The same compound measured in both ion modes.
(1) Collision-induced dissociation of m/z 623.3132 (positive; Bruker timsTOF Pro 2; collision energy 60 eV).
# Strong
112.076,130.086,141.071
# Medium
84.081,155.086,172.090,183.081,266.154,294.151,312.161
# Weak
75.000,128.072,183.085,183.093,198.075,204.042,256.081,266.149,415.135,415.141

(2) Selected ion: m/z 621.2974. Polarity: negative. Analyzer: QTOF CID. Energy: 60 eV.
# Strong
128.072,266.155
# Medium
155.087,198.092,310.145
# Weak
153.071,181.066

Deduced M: 311.1530 from 623.3132 as [2M+H]+, 311.1523 from 621.2974 as [2M-H]-.
Formula: C19H21NO3
Fragments: from the [2M+H]+ precursor, 312.161 C19H22NO3+, 141.071 C11H9+, 130.086 C6H12NO2+, 112.076 C6H10NO+, 84.081 C5H10N+
Smiles: O=C(O)C1CCCN(C(=O)CCc2ccc3ccccc3c2)C1
